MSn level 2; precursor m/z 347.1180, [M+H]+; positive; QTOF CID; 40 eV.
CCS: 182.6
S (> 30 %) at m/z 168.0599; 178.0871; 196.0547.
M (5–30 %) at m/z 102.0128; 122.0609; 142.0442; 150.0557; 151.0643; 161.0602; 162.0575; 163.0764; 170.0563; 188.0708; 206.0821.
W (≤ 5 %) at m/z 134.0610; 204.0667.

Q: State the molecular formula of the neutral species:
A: C16H18N4O3S
Q: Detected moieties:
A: amide; thioether; benzene ring
Q: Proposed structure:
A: CC(Sc1nncn1C1CC1)C(=O)Nc1ccc2c(c1)OCCO2
